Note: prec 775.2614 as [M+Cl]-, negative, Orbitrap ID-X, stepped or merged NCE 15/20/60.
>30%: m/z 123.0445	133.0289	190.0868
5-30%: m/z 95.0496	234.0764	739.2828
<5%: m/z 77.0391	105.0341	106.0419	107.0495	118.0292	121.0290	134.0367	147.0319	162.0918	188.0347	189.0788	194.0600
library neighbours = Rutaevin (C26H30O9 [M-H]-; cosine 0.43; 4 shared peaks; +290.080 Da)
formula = C37H48N4O8S2
fragments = 739.2828 C37H47N4O8S2-, 190.0868 C11H12NO2-, 95.0496 C6H7O-
class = Amino acids, peptides, and analogues
smiles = S(C)c1cc2c(cc1OCC(=O)NC(C(=O)NC(CC)C(=O)O)c1ccc(O)cc1)S(=O)(=O)NC(CCCC)(CCCC)CN2c1ccccc1
name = Odevixibat
